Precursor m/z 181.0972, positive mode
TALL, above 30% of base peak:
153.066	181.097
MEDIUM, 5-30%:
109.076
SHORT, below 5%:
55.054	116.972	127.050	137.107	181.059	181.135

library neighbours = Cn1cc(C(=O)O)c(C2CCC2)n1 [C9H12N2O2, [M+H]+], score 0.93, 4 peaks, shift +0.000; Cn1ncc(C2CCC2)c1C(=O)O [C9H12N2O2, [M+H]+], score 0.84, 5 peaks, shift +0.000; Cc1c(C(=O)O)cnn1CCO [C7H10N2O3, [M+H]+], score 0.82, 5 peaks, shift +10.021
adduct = [M+H]+
formula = C9H12N2O2
fragments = 153.066 C7H9N2O2+, 109.076 C6H9N2+
smiles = Cn1ncc(C(=O)O)c1C1CCC1
name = 5-Cyclobutyl-1-methyl-1H-pyrazole-4-carboxylic acid
instrument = Orbitrap ID-X
collision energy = NCE 20
